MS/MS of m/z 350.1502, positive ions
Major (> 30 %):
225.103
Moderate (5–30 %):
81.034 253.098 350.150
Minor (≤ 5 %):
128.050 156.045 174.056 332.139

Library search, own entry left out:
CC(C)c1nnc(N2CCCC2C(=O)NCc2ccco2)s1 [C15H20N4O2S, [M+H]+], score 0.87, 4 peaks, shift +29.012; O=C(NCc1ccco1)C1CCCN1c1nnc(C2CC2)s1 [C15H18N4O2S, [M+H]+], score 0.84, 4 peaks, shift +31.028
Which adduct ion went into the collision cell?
[M+H]+
Molecular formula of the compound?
C20H19N3O3
Q: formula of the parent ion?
C20H20N3O3+
Report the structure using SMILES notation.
c1(CNC(=O)C2CCCN2C(=O)c2ccc3ccccc3n2)ccco1
Instrument:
Bruker timsTOF Pro 2
CE:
20 eV
CCS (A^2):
182.5
